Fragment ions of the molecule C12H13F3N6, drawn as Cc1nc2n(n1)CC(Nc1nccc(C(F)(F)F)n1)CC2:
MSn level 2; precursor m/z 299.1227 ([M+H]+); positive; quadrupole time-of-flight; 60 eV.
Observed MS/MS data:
high [over 30%] at m/z 136.088, 147.017, 176.044, 182.053, 202.059.
mid [5 to 30%] at m/z 102.015, 129.026, 156.037.
